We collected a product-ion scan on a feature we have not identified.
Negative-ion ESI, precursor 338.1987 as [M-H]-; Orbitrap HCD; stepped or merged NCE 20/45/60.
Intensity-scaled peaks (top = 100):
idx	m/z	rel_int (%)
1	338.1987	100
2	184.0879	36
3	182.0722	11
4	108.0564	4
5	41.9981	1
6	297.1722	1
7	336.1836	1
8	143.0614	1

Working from [M-H]-: M = 338.1987 + 1.0073 = 339.2060 Da.
Mass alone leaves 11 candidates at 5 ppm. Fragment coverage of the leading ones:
C19H25N5O +0.2 ppm, 100%
C16H26FN5O2 -3.2 ppm, 18%
C17H30N3O2P -4.7 ppm, 15%
We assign C19H25N5O, which fits the MS/MS peaks best (+0.2 ppm; RDBE = 10).
What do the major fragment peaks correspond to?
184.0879 C11H10N3-, loss of C8H14N2O
182.0722 C11H8N3-, loss of C8H16N2O
108.0564 C5H6N3-, loss of C14H18N2O
Substructures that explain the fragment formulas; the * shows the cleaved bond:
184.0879 *c1cccc(Nc2ccc(C)nn2)c1
182.0722 *c1cccc(Nc2ccc(C)nn2)c1
108.0564 *Nc1ccc(C)nn1
What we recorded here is N-[(4-methylpiperidin-4-yl)methyl]-3-[(6-methylpyridazin-3-yl)amino]benzamide, with formula C19H25N5O and SMILES C(NC(=O)c1cccc(Nc2ccc(C)nn2)c1)C1(C)CCNCC1.
